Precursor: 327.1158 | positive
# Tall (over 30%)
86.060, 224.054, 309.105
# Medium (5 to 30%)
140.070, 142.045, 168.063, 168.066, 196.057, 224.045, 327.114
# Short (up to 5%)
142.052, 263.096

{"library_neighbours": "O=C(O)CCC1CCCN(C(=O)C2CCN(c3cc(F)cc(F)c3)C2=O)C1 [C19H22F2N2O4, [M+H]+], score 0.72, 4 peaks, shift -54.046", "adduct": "[M+H]+", "neutral_mass": "326.1078", "formula": "C15H16F2N2O4", "name": "4-{[1-(3,5-difluorophenyl)-5-oxopyrrolidin-3-yl]formamido}butanoic acid", "smiles": "O=C(O)CCCNC(=O)C1CC(=O)N(c2cc(F)cc(F)c2)C1", "instrument": "Bruker timsTOF Pro 2", "collision_energy": "20 eV", "ccs": "172.3"}
